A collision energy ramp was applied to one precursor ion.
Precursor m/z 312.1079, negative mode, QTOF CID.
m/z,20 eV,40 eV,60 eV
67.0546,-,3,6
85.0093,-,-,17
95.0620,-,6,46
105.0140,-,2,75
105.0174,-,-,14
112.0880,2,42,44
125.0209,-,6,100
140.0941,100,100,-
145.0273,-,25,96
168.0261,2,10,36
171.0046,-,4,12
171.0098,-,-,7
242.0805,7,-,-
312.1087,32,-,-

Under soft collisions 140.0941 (C5H10N5-) leads; under hard collisions 125.0209 (C7H3F2-) leads.
Precursor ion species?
[M-H]-
Which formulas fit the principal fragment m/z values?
171.0046 C8H2F3O-; 168.0261 C8H4F2NO-; 145.0273 C7H4F3-; 140.0941 C5H10N5-; 125.0209 C7H3F2-; 105.0140 C7H2F-
Which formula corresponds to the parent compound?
C13H14F3N5O
Proposed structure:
CCCC(NC(=O)Cc1cc(F)c(F)cc1F)c1nnn[nH]1
